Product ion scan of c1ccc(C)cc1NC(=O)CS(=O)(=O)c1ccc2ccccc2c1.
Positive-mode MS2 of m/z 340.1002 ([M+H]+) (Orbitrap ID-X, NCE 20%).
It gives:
108.0807  100
191.0159  12
322.0889  9
340.0994  10
